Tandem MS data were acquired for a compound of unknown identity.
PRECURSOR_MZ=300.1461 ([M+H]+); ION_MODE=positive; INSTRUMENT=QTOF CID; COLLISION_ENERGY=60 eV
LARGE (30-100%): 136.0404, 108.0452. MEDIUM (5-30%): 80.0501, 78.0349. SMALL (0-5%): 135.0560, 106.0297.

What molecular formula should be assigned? C15H17N5O2. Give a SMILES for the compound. Cn1cccc(C(=O)N2CCN(c3ncccn3)CC2)c1=O.
